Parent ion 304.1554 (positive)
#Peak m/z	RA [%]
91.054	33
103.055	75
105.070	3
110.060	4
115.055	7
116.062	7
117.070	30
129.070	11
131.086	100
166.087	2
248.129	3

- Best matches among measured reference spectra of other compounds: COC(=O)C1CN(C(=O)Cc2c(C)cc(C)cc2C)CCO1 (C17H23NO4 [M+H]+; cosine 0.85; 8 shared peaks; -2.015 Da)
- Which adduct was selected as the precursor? [M+H]+
- Candidate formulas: C12H24F3NO2S (+0.5 ppm), C18H17N5 (-0.9 ppm), C10H21N7O2S (+1.3 ppm), C17H21NO4 (+3.5 ppm), C11H22N5O3P (+6.9 ppm); 23 CHNOPSFCl formulas within 10 ppm
- Assigned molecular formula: C17H21NO4
- Library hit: 4-hydroxy-1-(1-phenylcyclobutanecarbonyl)piperidine-4-carboxylic acid
- Inferred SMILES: O=C(O)C1(O)CCN(C(=O)C2(c3ccccc3)CCC2)CC1
- Instrument: Bruker timsTOF Pro 2
- Collision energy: 40 eV
